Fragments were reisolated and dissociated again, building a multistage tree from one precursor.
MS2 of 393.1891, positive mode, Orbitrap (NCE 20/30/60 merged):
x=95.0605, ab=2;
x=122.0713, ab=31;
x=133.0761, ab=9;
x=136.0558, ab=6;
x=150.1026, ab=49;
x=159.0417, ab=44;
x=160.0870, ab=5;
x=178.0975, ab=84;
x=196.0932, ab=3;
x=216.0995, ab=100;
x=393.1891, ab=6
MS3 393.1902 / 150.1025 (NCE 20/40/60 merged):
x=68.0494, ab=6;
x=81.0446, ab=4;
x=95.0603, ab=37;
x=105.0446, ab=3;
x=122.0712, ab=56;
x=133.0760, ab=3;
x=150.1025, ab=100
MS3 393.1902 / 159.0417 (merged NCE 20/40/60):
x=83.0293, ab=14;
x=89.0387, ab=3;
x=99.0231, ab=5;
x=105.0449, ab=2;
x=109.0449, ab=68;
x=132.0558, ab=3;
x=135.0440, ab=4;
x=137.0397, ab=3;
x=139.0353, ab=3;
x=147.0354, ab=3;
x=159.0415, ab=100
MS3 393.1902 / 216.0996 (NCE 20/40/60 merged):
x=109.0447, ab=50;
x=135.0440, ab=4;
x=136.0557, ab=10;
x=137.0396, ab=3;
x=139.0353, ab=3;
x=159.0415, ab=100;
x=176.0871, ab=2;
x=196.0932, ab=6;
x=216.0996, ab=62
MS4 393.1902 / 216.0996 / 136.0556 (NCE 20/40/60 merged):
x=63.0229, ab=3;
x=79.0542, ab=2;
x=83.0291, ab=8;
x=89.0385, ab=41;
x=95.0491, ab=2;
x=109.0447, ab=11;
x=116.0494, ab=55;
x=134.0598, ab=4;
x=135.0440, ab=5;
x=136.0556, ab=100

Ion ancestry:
C20H24F3N4O+, minus C12H12F3NO gives C8H12N3+
C20H24F3N4O+, minus C12H18N4O gives C8H6F3+
C20H24F3N4O+, minus C9H11N3O gives C11H13F3N+
1. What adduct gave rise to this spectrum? [M+H]+
2. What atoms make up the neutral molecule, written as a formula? C20H23F3N4O
3. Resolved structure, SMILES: NCC1CCCn2ncc(C(=O)N(Cc3ccccc3C(F)(F)F)C3CC3)c21
